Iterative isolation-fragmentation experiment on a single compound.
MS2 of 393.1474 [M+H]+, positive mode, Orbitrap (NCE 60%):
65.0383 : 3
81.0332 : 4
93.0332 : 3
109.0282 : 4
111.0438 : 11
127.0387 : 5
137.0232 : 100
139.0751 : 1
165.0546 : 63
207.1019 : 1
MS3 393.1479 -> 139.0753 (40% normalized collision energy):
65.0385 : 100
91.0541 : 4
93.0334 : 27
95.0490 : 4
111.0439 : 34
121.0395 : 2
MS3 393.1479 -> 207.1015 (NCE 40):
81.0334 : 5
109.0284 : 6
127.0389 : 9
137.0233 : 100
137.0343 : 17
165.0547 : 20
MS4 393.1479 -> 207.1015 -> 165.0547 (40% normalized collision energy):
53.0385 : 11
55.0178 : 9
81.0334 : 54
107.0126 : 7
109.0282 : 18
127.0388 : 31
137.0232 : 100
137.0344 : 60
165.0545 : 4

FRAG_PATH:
C19H25N2O5S+ -(C11H14N2O3S)-> C8H11O2+
C19H25N2O5S+ -(C7H10N2O2S)-> C12H15O3+ -(C3H6)-> C9H9O3+
1. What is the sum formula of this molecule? C19H24N2O5S
2. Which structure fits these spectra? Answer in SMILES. CCCOc1ccc(C(=O)Nc2cccc(NS(C)(=O)=O)c2)cc1OCC
